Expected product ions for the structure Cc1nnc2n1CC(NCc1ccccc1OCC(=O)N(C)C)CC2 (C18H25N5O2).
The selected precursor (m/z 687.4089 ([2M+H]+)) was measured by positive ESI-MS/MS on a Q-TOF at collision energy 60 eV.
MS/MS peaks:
86.0604 20
121.0654 55
164.1079 89
192.1031 100
194.0912 4
276.1846 4
344.2082 81
Ion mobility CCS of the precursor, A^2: 261.9
